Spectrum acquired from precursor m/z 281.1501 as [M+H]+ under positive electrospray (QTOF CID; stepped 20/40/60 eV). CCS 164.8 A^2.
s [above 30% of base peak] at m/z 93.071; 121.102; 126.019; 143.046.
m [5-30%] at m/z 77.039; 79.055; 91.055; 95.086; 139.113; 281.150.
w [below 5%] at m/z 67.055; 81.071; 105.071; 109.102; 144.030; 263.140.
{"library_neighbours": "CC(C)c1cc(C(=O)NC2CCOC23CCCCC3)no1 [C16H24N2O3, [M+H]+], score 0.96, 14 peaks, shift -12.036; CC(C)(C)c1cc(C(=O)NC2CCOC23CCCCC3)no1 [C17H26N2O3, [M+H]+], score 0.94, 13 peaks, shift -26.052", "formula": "C14H20N2O4", "groups": "amide, alcohol", "smiles": "O=C(NC1CCOC12CCCCC2)c1cc(CO)on1"}
